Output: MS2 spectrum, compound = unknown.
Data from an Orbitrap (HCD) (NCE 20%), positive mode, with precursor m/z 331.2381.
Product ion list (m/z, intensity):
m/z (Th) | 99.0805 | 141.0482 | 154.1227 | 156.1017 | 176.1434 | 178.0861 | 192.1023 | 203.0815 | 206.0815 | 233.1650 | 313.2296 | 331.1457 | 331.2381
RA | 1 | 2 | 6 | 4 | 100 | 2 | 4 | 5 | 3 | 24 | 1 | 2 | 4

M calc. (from [M+H]+): 331.2381 - 1.0073 = 330.2308 Da
Considering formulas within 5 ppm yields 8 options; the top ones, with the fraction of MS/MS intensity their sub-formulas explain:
C20H30N2O2 +0.3 ppm, 96%
C10H28F2N8O2 +1.5 ppm, 69%
C13H30N8S -1.8 ppm, 69%
C15H31ClN6 +2.9 ppm, 15%
C13H27FN8O +5.0 ppm, 86%
With C20H30N2O2, the peak at m/z 156.1017 becomes C8H14NO2+; with C13H27FN8O it stays unassigned.
The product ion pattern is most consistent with C20H30N2O2 (mass error +0.3 ppm, RDBE 7).
Product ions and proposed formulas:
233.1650 C14H21N2O+, loss of C6H10O
192.1023 C11H14NO2+, loss of C9H17N
176.1434 C12H18N+, loss of C8H13NO2
156.1017 C8H14NO2+, loss of C12H17N
Which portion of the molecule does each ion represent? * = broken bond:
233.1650 *NCC(=O)N1CCCC1CCc1ccccc1
176.1434 *N1CCCC1CCc1ccccc1
156.1017 *C(=O)CNC(=O)CC(C)(C)C
These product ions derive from CC(C)(C)CC(=O)NCC(=O)N1CCCC1CCc1ccccc1, molecular formula C20H30N2O2.
